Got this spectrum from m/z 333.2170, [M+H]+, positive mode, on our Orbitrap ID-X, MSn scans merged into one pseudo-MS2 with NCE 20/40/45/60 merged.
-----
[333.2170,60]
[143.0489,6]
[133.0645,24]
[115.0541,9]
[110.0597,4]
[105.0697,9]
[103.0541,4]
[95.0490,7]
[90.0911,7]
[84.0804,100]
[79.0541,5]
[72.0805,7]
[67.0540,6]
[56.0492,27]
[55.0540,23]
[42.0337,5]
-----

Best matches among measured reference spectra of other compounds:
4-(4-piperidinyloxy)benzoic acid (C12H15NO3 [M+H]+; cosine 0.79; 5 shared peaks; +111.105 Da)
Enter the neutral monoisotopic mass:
332.2100
Q: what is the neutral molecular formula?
C19H28N2O3
Which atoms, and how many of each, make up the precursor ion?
C19H29N2O3+
Annotated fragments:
133.0645 C9H9O+; 115.0541 C9H7+; 84.0804 C5H10N+; 56.0492 C3H6N+; 55.0540 C4H7+
Any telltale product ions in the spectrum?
84.0804 = tetrahydropyridinium (piperidine type)
Molecular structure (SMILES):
C1CN(C(=O)C2(O)Cc3ccccc3C2)CCC1N(C)CCCO
